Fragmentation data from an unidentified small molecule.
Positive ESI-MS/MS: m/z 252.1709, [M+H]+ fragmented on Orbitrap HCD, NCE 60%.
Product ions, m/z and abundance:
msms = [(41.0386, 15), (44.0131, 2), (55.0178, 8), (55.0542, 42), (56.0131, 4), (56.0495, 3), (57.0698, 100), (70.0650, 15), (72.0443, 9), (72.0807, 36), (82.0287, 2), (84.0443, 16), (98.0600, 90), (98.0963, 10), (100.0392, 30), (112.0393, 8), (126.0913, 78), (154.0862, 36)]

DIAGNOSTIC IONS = 70.0650 = pyrrolinium (proline/pyrrolidine immonium); 57.0698 = butyl cation
FORMULA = C13H21N3O2
GROUPS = amide; pyrrolidine
SMILES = CC(C)(C)c1noc(CCC(=O)N2CCCC2)n1
